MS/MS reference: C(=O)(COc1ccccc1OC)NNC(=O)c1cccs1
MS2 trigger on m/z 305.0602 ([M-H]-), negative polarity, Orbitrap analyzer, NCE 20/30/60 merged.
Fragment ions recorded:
big peaks, 30-100%: [108.0211 [C6H4O2-], 123.0446 [C7H7O2-], 125.0062, 82.9955 [C4H3S-], 305.0609]
mid-size peaks, 5-30%: [181.0075 [C7H5N2O2S-]]
small peaks, 0-5%: [41.0028 [C2HO-], 141.0122 [C5H5N2OS-]]
